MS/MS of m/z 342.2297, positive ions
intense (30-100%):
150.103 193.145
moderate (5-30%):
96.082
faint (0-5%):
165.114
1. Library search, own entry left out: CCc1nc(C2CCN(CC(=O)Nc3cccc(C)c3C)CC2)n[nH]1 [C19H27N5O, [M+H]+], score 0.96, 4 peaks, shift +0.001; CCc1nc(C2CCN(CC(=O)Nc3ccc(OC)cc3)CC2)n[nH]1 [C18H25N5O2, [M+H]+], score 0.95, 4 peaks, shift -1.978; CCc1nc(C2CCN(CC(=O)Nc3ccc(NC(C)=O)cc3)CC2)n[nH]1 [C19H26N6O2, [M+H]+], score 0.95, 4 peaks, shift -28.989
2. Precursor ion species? [M+H]+
3. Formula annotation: C19H27N5O
4. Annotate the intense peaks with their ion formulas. 193.145 C10H17N4+, 150.103 C8H12N3+, 96.082 C6H10N+
5. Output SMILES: C1CN(CC(=O)Nc2ccc(C)cc2C)CCC1c1n[nH]c(CC)n1
6. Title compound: N-(2,4-dimethylphenyl)-2-[4-(5-ethyl-1H-1,2,4-triazol-3-yl)piperidin-1-yl]acetamide
7. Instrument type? Bruker timsTOF Pro 2
8. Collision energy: 40 eV
9. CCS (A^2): 189.5
